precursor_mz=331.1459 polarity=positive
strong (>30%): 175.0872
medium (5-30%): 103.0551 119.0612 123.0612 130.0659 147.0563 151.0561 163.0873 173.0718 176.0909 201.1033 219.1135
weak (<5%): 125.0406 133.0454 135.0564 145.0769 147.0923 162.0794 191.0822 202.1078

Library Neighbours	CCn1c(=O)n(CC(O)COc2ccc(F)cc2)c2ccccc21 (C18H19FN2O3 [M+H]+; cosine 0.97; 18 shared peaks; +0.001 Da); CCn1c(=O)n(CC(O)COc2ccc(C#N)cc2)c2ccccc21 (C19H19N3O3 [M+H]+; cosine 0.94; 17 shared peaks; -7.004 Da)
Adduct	[M+H]+
Candidate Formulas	C18H19FN2O3 (+2.0 ppm), C15H23ClF4O (+3.8 ppm), C13H20ClFN6O (+4.6 ppm), C13H17F3N6O (-9.0 ppm); 58 CHNOPSFCl formulas within 10 ppm
Formula	C18H19FN2O3
Smiles	CCn1c(=O)n(CC(O)COc2ccccc2F)c2ccccc21
Instrument	Bruker timsTOF Pro 2
Collision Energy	40 eV
Ccs	172.4
